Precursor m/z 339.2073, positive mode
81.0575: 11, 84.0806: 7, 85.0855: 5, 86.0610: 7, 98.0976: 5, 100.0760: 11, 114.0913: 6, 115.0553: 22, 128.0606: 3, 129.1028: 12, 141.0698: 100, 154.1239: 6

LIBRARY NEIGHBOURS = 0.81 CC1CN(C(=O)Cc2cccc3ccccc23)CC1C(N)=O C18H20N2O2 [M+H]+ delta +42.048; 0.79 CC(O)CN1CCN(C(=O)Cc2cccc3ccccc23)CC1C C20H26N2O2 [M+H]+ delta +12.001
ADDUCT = [M+H]+
CANDIDATE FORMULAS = C21H26N2O2 (+1.8 ppm), C13H30N4O4S (+3.7 ppm), C15H28F2N2O4 (-5.0 ppm), C16H26F4N2O (+5.6 ppm); 29 CHNOPSFCl formulas within 10 ppm
FORMULA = C21H26N2O2
FRAGMENTS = 154.1239 C9H16NO+, 141.0698 C11H9+, 129.1028 C6H13N2O+, 114.0913 C6H12NO+, 100.0760 C5H10NO+, 86.0610 C4H8NO+, 84.0806 C5H10N+, 81.0575 C5H7N+
RDBE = 10
GROUPS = amide; tertiary amine; benzene ring; morpholine; pyrrolidine
SMILES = CC1CN(C(=O)Cc2cccc3ccccc23)CC1N1CCOCC1
INSTRUMENT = Bruker timsTOF Pro 2
COLLISION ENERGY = 60 eV
CCS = 256.9
